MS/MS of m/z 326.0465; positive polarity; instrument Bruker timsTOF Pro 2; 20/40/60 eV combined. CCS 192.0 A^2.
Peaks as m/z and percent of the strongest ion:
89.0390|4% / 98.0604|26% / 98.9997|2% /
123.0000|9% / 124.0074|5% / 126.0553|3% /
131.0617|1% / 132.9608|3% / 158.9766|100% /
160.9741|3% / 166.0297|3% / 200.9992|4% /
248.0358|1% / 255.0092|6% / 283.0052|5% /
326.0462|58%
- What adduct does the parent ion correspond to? [M+H]+
- What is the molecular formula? C14H13Cl2N3O2
- Which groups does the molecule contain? lactam, benzene ring, aryl chloride
- Structure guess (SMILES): CN1CC(c2nc(Cc3c(Cl)cccc3Cl)no2)CC1=O
- What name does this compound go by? 4-{3-[(2,6-dichlorophenyl)methyl]-1,2,4-oxadiazol-5-yl}-1-methylpyrrolidin-2-one
